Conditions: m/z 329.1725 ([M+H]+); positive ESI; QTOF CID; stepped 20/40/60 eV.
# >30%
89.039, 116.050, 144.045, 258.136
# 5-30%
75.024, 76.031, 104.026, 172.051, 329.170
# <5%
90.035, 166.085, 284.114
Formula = C16H20N6O2
Fragments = 258.136 C13H16N5O+, 144.045 C9H6NO+, 116.050 C8H6N+
Groups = amide; urea; benzene ring; piperazine
Smiles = CCNC(=O)N1CCN(C(=O)c2ccc(-n3ccnn3)cc2)CC1
